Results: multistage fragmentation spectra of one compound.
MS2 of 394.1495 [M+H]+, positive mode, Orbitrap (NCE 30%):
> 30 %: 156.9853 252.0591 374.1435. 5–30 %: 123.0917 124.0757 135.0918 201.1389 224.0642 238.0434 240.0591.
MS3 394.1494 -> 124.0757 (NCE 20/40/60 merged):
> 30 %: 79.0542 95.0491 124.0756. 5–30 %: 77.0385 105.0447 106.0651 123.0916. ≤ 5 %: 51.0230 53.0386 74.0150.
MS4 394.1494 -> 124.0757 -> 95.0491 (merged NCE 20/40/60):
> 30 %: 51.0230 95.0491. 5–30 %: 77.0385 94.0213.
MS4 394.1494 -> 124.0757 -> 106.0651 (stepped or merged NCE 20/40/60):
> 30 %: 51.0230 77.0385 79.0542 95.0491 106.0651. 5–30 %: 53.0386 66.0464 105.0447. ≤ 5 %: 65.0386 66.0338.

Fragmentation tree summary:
C20H23ClF2N3O+ -(C13H13ClF2N2)-> C7H10NO+ -(CH3N)-> C6H7O+
C20H23ClF2N3O+ -(C13H13ClF2N2)-> C7H10NO+ -(H2O)-> C7H8N+
1. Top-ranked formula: C20H22ClF2N3O
2. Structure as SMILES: Cc1ccc(CNCC2(F)CCN(C(=O)c3ccc(F)c(Cl)c3)CC2)nc1
3. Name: Befiradol
